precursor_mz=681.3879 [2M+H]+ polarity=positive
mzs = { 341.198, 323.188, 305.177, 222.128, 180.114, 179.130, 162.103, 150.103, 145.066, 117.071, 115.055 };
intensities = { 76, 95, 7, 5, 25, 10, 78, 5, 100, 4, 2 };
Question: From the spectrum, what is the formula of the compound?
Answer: C19H24N4O2
Question: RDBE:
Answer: 10
Question: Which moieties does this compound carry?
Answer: amide, alcohol, benzene ring
Question: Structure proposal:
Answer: C(NC(=O)c1cccc(C2CC2)c1)C1CC(c2nncn2C)CC1O
Question: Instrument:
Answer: Bruker timsTOF Pro 2
Question: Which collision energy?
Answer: 60 eV
Question: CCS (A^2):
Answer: 253.7
